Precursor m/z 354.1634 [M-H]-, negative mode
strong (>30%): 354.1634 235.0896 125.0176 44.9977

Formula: C20H25N3OS
Precursor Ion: C20H24N3OS-
Fragments: 125.0176 C5H5N2S-
Smiles: O=C(Nc1nc2c(s1)CN(Cc1ccccc1)CC2)C1CCCCC1
Name: N-{5-BENZYL-4H,5H,6H,7H-[1,3]THIAZOLO[5,4-C]PYRIDIN-2-YL}CYCLOHEXANECARBOXAMIDE
Instrument: Orbitrap ID-X
Collision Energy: stepped or merged NCE 20/45/60
